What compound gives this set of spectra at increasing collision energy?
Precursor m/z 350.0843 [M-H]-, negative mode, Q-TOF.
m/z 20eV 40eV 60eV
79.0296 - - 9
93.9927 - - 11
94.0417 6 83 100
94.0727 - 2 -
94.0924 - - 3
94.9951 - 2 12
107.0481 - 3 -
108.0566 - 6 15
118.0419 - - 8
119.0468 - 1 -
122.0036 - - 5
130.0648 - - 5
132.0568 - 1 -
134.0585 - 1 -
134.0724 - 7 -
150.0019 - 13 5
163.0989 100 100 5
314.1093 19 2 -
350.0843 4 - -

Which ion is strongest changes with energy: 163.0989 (C8H11N4-) at the low end, 94.0417 (C4H4N3-) at the high end.
- What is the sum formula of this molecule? C15H18ClN5OS
- Annotation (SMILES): s1c(Cl)ccc1CCNC(=O)N1CCN(c2cnccn2)CC1
- Identify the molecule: N-[2-(5-chlorothiophen-2-yl)ethyl]-4-(pyrazin-2-yl)piperazine-1-carboxamide
